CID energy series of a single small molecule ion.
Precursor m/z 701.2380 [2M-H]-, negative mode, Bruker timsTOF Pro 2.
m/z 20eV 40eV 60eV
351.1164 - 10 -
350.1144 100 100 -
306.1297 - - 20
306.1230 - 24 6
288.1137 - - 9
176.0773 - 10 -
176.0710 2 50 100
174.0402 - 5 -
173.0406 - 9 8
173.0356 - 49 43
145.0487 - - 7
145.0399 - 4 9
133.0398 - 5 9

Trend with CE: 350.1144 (C19H16N3O4-) dominant early, 176.0710 (C10H10NO2-) dominant late.
Fragments	350.1144 C19H16N3O4-; 306.1230 C18H16N3O2-; 176.0710 C10H10NO2-; 173.0356 C9H5N2O2-
Formula	C19H17N3O4
Smiles	O=C(O)C1Cc2ccccc2CN1C(=O)Cn1c(=O)[nH]c2ccccc21
